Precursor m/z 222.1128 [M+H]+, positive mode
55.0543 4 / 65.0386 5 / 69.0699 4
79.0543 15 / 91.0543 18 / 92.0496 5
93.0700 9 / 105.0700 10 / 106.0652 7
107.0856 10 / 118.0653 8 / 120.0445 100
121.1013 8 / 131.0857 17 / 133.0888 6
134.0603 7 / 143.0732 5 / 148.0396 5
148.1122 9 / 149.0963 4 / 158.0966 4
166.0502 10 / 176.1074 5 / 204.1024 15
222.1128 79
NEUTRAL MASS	221.1052
CANDIDATE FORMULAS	C12H15NO3 (+1.5 ppm), C10H17F2NS (+2.5 ppm), C9H16FNO4 (-3.7 ppm)
FORMULA	C12H15NO3
FRAGMENTS	204.1024 C12H14NO2+, 166.0502 C8H8NO3+, 148.1122 C10H14N+, 120.0445 C7H6NO+, 118.0653 C8H8N+
SMILES	CC1(C)CCc2[nH]c(=O)c(C(=O)O)cc2C1
INSTRUMENT	Orbitrap ID-X
COLLISION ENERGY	60% (normalized)
